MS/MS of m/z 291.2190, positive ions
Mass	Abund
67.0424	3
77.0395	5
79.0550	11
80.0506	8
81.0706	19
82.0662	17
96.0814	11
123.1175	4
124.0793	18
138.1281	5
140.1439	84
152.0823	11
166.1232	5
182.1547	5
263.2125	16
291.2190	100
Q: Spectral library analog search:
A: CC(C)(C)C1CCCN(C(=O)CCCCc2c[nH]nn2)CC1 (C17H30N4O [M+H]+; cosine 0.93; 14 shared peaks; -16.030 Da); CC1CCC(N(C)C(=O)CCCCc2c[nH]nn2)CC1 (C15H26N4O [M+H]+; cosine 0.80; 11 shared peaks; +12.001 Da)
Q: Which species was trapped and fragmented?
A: [M+H]+
Q: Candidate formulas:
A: C15H31ClN2O (-2.6 ppm), C16H26N4O (+3.7 ppm), C13H30N4OS (-8.0 ppm), C9H23FN10 (+9.0 ppm); 8 CHNOPSFCl formulas within 10 ppm
Q: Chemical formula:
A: C16H26N4O
Q: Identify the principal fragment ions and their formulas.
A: 152.0823 C7H10N3O+, 140.1439 C9H18N+, 96.0814 C6H10N+, 82.0662 C5H8N+, 81.0706 C6H9+
Q: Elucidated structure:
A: CC1CCC2(CCN(C(=O)CCCCc3c[nH]nn3)C2)C1
Q: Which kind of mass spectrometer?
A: Bruker timsTOF Pro 2
Q: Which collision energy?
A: 20/40/60 eV combined
